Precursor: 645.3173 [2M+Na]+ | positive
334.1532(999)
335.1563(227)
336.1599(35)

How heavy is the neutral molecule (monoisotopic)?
311.1634
Molecular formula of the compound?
C18H21N3O2
MS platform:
Bruker timsTOF Pro 2
Which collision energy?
40 eV
Collision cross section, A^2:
246.2
